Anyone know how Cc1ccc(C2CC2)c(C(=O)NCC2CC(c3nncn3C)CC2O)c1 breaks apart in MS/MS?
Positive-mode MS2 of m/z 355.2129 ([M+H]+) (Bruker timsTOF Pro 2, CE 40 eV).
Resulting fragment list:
131.0862 999
159.0811 496
162.1032 243
91.0545 148
116.0625 75
84.0558 68
129.0705 64
180.1141 47
188.1081 39
115.0547 37
147.0793 36
197.1402 26
Collision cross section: 190.0
